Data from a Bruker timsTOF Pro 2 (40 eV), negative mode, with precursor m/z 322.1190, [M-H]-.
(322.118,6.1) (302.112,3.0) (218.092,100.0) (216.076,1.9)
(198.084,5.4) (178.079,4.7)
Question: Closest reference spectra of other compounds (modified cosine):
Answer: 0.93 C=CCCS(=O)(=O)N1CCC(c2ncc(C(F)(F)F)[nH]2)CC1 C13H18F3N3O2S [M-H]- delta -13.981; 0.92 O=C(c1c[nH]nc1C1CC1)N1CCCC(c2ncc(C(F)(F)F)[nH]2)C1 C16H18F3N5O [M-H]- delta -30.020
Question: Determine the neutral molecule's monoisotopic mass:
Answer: 323.1257
Question: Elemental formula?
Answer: C13H17F4N3O2
Question: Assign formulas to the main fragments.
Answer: 302.112 C13H15F3N3O2-; 198.084 C9H10F2N3-; 178.079 C9H9FN3-
Question: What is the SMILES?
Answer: C1CC(c2ncc(C(F)(F)F)[nH]2)CCN1C(=O)OCCCF
